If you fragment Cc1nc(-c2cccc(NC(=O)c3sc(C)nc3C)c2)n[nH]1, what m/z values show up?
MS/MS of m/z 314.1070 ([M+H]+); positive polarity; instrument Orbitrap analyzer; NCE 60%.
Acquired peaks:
[44.9792,113]
[57.0445,35]
[70.9947,469]
[73.0103,171]
[112.0213,1000]
[114.0370,259]
[140.0163,667]
[145.0395,27]
[158.0712,38]
[201.0773,211]
